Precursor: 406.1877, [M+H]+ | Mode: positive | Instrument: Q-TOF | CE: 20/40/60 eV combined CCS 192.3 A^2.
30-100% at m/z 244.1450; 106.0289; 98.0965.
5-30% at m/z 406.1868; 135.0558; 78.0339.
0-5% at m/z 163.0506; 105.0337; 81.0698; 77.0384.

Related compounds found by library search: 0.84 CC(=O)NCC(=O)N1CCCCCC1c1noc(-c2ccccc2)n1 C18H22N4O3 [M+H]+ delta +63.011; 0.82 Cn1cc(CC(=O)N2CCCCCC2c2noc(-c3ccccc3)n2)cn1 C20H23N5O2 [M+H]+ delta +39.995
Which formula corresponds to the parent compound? C22H23N5O3
Key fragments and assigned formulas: 244.1450 C14H18N3O+; 135.0558 C7H7N2O+; 106.0289 C6H4NO+; 105.0337 C7H5O+; 98.0965 C6H12N+; 78.0339 C5H4N+
Structure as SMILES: O=C(NCC(=O)N1CCCCCC1c1noc(-c2ccccc2)n1)c1cccnc1
